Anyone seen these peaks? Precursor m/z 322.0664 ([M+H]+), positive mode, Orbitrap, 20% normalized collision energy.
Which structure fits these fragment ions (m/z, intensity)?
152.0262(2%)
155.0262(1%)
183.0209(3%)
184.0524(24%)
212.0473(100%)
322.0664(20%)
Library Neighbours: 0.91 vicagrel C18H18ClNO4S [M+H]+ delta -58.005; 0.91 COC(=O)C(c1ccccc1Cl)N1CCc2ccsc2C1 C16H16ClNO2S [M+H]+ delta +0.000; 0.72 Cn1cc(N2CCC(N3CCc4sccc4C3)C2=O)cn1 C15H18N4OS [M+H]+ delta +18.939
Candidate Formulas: C16H16ClNO2S (+0.3 ppm), C14H10ClF2N5 (-0.5 ppm), C7H17Cl2N5O5 (-4.8 ppm); 36 CHNOPSFCl formulas within 5 ppm
Formula: C16H16ClNO2S
Fragments: 212.0473 C10H11ClNO2+; 184.0524 C9H11ClNO+
Class: Amino acids, peptides, and analogues
Groups: ester, methoxy, tertiary amine, benzene ring, thiophene, aryl chloride
Smiles: COC(=O)C(c1ccccc1Cl)N1CCc2sccc2C1
Name: clopidogrel
